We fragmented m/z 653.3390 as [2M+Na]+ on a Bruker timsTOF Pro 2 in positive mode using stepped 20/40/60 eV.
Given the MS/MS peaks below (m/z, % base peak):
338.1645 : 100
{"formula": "C18H22FN3O", "precursor_ion": "C36H44F2N6NaO2+", "fragments": "338.1645 C18H22FN3NaO+"}
